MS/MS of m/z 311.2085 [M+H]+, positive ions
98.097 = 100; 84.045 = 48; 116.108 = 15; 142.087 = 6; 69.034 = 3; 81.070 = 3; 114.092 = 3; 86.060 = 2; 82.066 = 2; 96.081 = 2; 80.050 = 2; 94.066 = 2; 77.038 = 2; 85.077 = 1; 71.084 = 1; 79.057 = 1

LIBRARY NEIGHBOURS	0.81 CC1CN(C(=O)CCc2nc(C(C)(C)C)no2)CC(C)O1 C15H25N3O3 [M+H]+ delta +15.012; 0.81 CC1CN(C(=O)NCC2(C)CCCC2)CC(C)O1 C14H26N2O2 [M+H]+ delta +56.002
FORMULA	C15H26N4O3
SMILES	CC1CN(C(=O)NCCCc2nc(C(C)C)no2)CC(C)O1
INSTRUMENT	Bruker timsTOF Pro 2
COLLISION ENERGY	60 eV
CCS	178.5
